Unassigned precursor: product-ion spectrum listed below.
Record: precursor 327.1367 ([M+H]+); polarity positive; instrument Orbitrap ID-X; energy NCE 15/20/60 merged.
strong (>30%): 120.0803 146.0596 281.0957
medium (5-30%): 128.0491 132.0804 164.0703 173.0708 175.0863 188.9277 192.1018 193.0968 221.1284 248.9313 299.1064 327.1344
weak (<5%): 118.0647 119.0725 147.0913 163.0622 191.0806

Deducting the [M+H]+ adduct from the precursor gives 327.1367 - 1.0073 = 326.1294 Da.
Only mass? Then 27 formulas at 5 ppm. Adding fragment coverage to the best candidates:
C15H22N2O4S -1.9 ppm, 95%
C13H16F2N6O2 -2.6 ppm, 95%
C14H20FN4O2P -4.2 ppm, 95%
C15H20ClFN4O -4.7 ppm, 95%
Tie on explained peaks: C15H22N2O4S vs C13H16F2N6O2. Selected C15H22N2O4S at -1.9 ppm, RDBE 6.
Sub-formulas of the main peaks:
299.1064 C13H19N2O4S+, loss of ethylene (C2H4)
281.0957 C13H17N2O3S+, loss of ethanol (C2H6O)
175.0863 C10H11N2O+, loss of C5H12O3S
146.0596 C9H8NO+, loss of C6H15NO3S
120.0803 C8H10N+, loss of C7H13NO4S
Substructure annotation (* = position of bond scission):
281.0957 *C(=O)Nc1ccc2c(c1)CN(S(=O)(=O)CCC)CC2
175.0863 *C(=O)Nc1ccc2c(c1)CN(*)CC2
Hence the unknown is CCCS(=O)(=O)N1CCc2ccc(NC(=O)OCC)cc2C1, corresponding to C15H22N2O4S.
